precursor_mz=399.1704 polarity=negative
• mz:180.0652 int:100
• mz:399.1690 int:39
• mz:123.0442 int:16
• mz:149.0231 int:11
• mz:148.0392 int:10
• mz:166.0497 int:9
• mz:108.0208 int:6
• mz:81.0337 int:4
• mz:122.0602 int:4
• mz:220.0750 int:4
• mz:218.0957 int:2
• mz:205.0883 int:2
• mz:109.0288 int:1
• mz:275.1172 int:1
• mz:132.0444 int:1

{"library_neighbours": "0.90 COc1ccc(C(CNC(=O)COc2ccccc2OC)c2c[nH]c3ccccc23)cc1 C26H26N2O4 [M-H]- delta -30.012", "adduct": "[M-H]-", "candidate_formulas": "C15H30FN2O7P (+0.5 ppm), C25H24N2O3 (-2.5 ppm), C21H20N8O (+4.2 ppm); 55 CHNOPSFCl formulas within 5 ppm", "formula": "C25H24N2O3", "smiles": "COc1ccccc1OCC(=O)NCC(c1ccccc1)c1c[nH]c2ccccc12", "instrument": "Orbitrap ID-X", "collision_energy": "NCE 20%"}
